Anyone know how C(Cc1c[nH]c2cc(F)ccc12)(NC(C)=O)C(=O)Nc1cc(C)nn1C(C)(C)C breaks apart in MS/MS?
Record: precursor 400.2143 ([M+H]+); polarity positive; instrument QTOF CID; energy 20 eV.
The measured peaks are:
98.0719 [100]  179.0934 [5]  205.0781 [2]  219.0936 [9]  247.0886 [9]  326.1420 [17]  344.1523 [34]  400.2149 [3]
Ion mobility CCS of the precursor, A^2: 200.3
